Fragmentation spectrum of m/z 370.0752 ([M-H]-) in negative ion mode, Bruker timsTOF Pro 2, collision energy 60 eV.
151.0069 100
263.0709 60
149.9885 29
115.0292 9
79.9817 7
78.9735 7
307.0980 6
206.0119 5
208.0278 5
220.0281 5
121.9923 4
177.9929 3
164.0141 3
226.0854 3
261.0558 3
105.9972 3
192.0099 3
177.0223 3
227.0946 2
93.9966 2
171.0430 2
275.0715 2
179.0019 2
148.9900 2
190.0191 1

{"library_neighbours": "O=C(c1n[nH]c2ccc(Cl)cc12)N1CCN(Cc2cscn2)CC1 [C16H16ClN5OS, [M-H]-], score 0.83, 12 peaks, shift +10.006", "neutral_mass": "371.0819", "candidate_formulas": "C17H19F2NO2S2 (-0.1 ppm), C14H18ClN5O3S (+1.6 ppm), C12H23ClN3O4PS (-2.9 ppm), C9H20F3N3O5S2 (+7.6 ppm), C15H8F3N9 (-8.1 ppm); 132 CHNOPSFCl formulas within 10 ppm", "formula": "C14H18ClN5O3S", "fragments": "263.0709 C12H12ClN4O-, 261.0558 C12H10ClN4O-, 220.0281 C10H7ClN3O-, 151.0069 C7H4ClN2-, 115.0292 C7H3N2-, 105.9972 C2H4NO2S-, 79.9817 H2NO2S-, 78.9735 HNO2S-", "groups": "amide, tertiary amine, sulfonamide, benzene ring, piperazine, pyrazole, aryl chloride", "smiles": "NS(=O)(=O)CCN1CCN(C(=O)c2n[nH]c3ccc(Cl)cc23)CC1"}
